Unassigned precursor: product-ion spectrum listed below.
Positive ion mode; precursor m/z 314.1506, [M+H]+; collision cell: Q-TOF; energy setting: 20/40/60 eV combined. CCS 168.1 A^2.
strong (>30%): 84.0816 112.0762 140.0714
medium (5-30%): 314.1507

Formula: C17H19N3O3. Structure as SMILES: O=C(CN1CCCCC1=O)NCc1cc(=O)[nH]c2ccccc12.
